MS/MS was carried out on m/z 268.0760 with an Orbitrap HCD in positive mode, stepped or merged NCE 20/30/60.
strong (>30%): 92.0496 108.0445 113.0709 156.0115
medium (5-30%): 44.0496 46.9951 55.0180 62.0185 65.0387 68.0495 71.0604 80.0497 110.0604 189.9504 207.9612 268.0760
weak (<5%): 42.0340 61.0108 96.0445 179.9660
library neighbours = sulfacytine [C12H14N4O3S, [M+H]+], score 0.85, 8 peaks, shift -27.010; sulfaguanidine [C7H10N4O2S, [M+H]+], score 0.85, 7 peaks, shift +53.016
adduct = [M+H]+
candidate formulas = C8H14FN3O4S (-0.7 ppm), C19H9NO (+1.2 ppm), C9H7F2N7O (+2.7 ppm), C10H18ClNO3S (-3.3 ppm), C11H13N3O3S (+3.6 ppm); 13 CHNOPSFCl formulas within 5 ppm
formula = C11H13N3O3S
precursor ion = C11H14N3O3S+
fragments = 156.0115 C6H6NO2S+; 113.0709 C5H9N2O+; 92.0496 C6H6N+
class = Benzenoids > Benzene and substituted derivatives > Benzenesulfonamides
smiles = Cc1noc(NS(=O)(=O)c2ccc(N)cc2)c1C
name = sulfisoxazole
